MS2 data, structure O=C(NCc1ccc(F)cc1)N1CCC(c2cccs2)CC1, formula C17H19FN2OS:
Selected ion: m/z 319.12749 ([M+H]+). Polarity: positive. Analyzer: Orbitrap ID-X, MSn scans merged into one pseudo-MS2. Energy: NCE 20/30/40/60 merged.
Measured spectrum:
168.08409: 100 C9H14NS+, 109.04459: 66 C7H6F+, 84.08061: 49 C5H10N+, 319.12711: 39 C17H20FN2OS+, 194.06329: 31 C10H12NOS+, 56.04935: 23 C3H6N+, 55.05414: 22 C4H7+, 97.01048: 20 C5H5S+, 83.02898: 13, 151.05745: 12 C9H11S+, 166.03205: 8 C8H8NOS+, 57.01341: 5
